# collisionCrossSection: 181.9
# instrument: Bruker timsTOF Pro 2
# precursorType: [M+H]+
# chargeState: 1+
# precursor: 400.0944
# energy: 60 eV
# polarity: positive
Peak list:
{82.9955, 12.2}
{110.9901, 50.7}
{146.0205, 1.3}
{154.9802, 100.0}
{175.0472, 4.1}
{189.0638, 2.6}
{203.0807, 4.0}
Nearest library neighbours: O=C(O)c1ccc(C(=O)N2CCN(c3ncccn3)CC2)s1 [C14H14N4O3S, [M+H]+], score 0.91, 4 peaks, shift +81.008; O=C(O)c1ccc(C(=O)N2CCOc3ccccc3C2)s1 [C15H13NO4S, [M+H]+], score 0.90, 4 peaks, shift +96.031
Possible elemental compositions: C12H20ClFN5O5P (-0.8 ppm), C17H16F3N3O3S (+1.7 ppm), C15H13F4N7S (-4.5 ppm), C13H18ClF3N5O2P (+8.1 ppm), C16H24ClF2NO2S2 (-8.5 ppm); 189 CHNOPSFCl formulas within 10 ppm
Molecular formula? C17H16F3N3O3S
Formula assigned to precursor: C17H17F3N3O3S+
Main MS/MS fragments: 175.0472 C7H6F3N2+; 154.9802 C6H3O3S+; 110.9901 C5H3OS+; 82.9955 C4H3S+
Known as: 5-{4-[5-(trifluoromethyl)pyridin-2-yl]-1,4-diazepane-1-carbonyl}thiophene-2-carboxylic acid
Structure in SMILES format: c1cc(C(=O)O)sc1C(=O)N1CCCN(c2ccc(C(F)(F)F)cn2)CC1
